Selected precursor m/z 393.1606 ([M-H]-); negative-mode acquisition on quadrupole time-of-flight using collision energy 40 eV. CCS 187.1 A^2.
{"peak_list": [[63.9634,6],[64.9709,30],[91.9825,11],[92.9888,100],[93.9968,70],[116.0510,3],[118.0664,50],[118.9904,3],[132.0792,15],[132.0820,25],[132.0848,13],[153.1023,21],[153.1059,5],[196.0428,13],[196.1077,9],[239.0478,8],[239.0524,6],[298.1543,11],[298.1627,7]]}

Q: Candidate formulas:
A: C18H26N4O4S (+1.0 ppm), C21H22F4N2O (+2.7 ppm), C15H24F6N2O3 (-3.1 ppm), C10H25ClF2N8O4 (+5.9 ppm), C14H28FN6O2PS (-9.5 ppm); 110 CHNOPSFCl formulas within 10 ppm
Q: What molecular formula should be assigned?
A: C18H26N4O4S
Q: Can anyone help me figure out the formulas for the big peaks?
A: 298.1543 C17H20N3O2-; 196.0428 C9H10NO2S-; 153.1023 C8H13N2O-; 132.0820 C9H10N-; 118.0664 C8H8N-; 93.9968 CH4NO2S-; 92.9888 CH3NO2S-; 64.9709 HO2S-
Q: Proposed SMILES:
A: CN1CC2C(CCCN2C(=O)NCc2ccc(CS(=O)(=O)NC)cc2)C1=O
